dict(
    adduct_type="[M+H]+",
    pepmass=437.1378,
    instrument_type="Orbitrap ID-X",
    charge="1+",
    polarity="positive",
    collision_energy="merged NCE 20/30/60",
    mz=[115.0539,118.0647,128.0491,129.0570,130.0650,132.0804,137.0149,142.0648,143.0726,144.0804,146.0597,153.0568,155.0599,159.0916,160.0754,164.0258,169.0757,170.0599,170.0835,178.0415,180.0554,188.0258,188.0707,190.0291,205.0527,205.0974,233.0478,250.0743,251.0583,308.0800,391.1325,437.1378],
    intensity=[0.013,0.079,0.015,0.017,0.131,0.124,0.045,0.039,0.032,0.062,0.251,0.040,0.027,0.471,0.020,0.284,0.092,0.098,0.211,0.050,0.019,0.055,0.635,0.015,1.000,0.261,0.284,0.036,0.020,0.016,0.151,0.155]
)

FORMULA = C23H21ClN4O3
SMILES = Cc1[nH]nc(-c2ccc(Cl)cc2)c1CC(=O)NC(Cc1c[nH]c2ccccc12)C(=O)O
